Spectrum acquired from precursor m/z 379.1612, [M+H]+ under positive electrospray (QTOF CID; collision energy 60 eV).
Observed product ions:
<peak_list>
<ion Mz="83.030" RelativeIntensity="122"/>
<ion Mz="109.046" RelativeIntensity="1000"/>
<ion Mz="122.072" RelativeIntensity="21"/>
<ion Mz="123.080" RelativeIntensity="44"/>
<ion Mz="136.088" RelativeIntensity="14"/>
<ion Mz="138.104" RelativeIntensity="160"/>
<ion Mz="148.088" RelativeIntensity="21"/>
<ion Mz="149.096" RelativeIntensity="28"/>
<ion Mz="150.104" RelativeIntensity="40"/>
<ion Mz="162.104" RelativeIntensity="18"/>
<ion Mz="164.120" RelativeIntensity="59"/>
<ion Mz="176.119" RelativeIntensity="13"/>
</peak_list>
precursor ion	C18H24FN4O2S+
formula	C18H23FN4O2S
smiles	CC(C)c1ccnc(N2CCN(S(=O)(=O)Cc3ccccc3F)CC2)n1
